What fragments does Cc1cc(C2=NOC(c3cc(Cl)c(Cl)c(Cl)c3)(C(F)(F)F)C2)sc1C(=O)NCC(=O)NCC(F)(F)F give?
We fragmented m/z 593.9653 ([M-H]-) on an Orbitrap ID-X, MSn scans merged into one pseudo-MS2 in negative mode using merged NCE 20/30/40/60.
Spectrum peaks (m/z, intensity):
41.998=69
57.975=6
103.995=4
134.006=6
161.017=100
181.023=95
573.957=5
593.963=21
